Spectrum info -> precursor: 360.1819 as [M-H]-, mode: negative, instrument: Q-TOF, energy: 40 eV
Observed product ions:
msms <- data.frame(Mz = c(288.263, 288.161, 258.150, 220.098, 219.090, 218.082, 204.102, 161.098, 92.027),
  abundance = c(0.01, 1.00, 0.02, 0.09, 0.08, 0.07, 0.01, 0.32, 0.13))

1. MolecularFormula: C20H27NO5
2. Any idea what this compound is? 3-{1-[3-(cyclopentyloxy)phenyl]-N-(oxan-4-yl)formamido}propanoic acid
3. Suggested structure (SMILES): O=C(O)CCN(C(=O)c1cccc(OC2CCCC2)c1)C1CCOCC1
